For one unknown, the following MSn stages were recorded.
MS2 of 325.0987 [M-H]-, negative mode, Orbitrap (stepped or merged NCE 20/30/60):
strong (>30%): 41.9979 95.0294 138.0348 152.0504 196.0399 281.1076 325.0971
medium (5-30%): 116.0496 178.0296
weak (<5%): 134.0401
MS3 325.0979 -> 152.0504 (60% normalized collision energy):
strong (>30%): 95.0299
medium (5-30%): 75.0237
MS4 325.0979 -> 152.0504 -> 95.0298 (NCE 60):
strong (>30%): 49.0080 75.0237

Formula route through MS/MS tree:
C18H14FN2O3- -(C7H8FNO3)-> C11H6N-
1. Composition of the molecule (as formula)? C18H15FN2O3
2. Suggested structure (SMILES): O=C(NC(Cc1c[nH]c2ccccc12)C(=O)O)c1ccc(F)cc1
